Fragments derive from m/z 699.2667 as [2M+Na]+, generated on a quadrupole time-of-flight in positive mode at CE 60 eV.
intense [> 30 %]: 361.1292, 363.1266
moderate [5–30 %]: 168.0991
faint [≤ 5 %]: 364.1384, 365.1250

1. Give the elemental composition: C17H23ClN2O3
2. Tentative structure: O=C(NC1CCc2c(Cl)cccc21)N1CCCC(OCCO)C1
